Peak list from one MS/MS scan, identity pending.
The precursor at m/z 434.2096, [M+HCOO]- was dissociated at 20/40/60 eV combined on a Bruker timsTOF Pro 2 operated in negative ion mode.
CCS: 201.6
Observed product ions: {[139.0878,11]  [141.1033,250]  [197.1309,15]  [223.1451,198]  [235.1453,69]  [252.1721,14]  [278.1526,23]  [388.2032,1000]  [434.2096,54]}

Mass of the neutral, [M+HCOO]- basis: 434.2096 - 44.9982 = 389.2114 Da
At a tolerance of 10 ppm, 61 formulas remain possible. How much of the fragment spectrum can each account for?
C21H28FN3O3 -0.2 ppm, 100%
C17H27N9S +1.0 ppm, 100%
C24H27N3O2 +2.7 ppm, 100%
C19H28ClN7 +4.9 ppm, 100%
Although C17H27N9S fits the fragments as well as C21H28FN3O3 does, the formula is C21H28FN3O3 (-0.2 ppm, RDBE 9).
Identify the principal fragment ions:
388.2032 C21H27FN3O3-, loss of formic acid from the adduct (CH2O2)
235.1453 C13H19N2O2-, loss of C9H10FNO3
223.1451 C12H19N2O2-, loss of C10H10FNO3
141.1033 C7H13N2O-, loss of C15H16FNO4
Pieces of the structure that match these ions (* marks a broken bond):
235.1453 *CC(=O)N1CCCC(C(=O)N2CCCC(*)C2)C1
141.1033 *N1CCCC(NC(C)=O)C1
What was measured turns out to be CC(=O)NC1CCCN(C(=O)C2CCCN(C(=O)Cc3ccc(F)cc3)C2)C1, i.e. C21H28FN3O3.
